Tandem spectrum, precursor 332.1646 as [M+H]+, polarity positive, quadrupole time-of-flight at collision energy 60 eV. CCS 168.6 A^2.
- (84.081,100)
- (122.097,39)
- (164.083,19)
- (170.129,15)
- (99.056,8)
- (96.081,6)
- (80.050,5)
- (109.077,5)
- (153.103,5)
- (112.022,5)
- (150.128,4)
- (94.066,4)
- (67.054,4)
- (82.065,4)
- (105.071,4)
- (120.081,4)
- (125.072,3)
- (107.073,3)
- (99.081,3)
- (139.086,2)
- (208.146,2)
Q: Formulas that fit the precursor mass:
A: C14H25N3O4S (+2.3 ppm), C11H23F2N3O6 (+5.5 ppm), C15H26FN3S2 (+6.4 ppm); 43 CHNOPSFCl formulas within 10 ppm
Q: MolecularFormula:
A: C14H25N3O4S
Q: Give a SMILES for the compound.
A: COCC1(S(=O)(=O)N2CCCC(N3CCNC3=O)C2)CCC1
Q: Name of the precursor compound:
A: 1-(1-{[1-(methoxymethyl)cyclobutyl]sulfonyl}piperidin-3-yl)imidazolidin-2-one
